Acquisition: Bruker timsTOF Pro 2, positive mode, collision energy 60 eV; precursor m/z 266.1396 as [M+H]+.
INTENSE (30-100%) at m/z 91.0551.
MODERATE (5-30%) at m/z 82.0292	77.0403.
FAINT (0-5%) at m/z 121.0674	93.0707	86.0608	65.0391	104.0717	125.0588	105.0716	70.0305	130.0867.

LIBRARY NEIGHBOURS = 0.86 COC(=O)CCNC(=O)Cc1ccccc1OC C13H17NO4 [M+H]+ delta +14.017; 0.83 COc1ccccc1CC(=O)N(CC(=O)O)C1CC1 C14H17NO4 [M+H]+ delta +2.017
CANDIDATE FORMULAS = C11H20FNO5 (-0.9 ppm), C14H19NO4 (+3.5 ppm), C12H21F2NOS (+4.3 ppm); 14 CHNOPSFCl formulas within 10 ppm
FORMULA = C14H19NO4
FRAGMENTS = 93.0707 C7H9+; 91.0551 C7H7+; 82.0292 C4H4NO+; 77.0403 C6H5+
SMILES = Cc1cccc(OCCC(=O)N2CC(O)(CO)C2)c1
